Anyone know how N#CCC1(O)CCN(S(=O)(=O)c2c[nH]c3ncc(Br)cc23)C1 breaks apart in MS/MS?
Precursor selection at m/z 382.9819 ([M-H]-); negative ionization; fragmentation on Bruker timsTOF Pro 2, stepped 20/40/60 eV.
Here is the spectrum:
(78.9194,10%); (193.9490,48%); (194.9563,45%); (209.9434,9%); (257.9099,12%); (258.9179,7%); (341.9565,59%); (382.9819,100%)
